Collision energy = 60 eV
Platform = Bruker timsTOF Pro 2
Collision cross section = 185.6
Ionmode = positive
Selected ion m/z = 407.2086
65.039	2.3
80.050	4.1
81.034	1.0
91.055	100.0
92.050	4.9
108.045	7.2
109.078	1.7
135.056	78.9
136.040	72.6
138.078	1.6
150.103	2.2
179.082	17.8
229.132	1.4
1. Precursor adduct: [M+H]+
2. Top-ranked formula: C23H26N4O3
3. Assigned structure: Cc1cc(=O)c(C(=O)N2CCOCC2c2c(C)nn(Cc3ccccc3)c2C)c[nH]1
4. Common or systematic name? 5-[3-(1-benzyl-3,5-dimethyl-1H-pyrazol-4-yl)morpholine-4-carbonyl]-2-methyl-1,4-dihydropyridin-4-one
